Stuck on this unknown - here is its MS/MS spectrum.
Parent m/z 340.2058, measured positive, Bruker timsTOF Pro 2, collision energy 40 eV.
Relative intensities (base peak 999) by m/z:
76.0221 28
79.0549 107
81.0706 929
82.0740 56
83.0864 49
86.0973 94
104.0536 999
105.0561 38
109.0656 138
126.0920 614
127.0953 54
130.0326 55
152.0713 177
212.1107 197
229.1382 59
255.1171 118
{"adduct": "[M+H]+", "formula": "C17H29N3O2S", "smiles": "O=C(NC1CCCC1)NC1CCC(C(=O)N2CCSCC2)CC1"}
